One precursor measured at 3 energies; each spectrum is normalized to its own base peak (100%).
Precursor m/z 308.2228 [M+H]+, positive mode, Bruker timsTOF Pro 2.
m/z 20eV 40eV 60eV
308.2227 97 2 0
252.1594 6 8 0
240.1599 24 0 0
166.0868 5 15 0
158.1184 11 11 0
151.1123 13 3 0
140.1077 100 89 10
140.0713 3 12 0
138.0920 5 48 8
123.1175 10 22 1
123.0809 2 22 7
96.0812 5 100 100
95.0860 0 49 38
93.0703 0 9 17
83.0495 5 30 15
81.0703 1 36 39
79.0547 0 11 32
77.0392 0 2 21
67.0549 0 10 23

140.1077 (C8H14NO+) is most intense at low collision energy but is overtaken by 96.0812 (C6H10N+) at high collision energy.
Which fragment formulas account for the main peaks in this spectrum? 240.1599 C13H22NO3+; 166.0868 C9H12NO2+; 158.1184 C8H16NO2+; 151.1123 C10H15O+; 140.1077 C8H14NO+; 140.0713 C7H10NO2+; 138.0920 C8H12NO+; 123.1175 C9H15+. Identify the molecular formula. C18H29NO3. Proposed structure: CC(C)=CC1C(C(=O)N2CCCC(CCC(=O)O)C2)C1(C)C.
